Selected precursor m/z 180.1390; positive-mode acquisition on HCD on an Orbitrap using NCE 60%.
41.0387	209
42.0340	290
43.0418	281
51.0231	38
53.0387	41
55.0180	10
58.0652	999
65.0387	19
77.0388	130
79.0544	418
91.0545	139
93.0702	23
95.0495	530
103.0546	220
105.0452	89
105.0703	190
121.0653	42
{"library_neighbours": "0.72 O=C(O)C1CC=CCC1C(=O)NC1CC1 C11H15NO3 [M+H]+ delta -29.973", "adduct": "[M+H]+", "formula": "C11H17NO", "fragments": "103.0546 C8H7+, 79.0544 C6H7+, 58.0652 C3H8N+, 43.0418 C2H5N+, 42.0340 C2H4N+", "diagnostic_ions": "77.0388 = phenyl", "class": "Benzenoids > Phenol ethers", "smiles": "Cc1cccc(C)c1OCC(C)N", "name": "Mexiletine"}
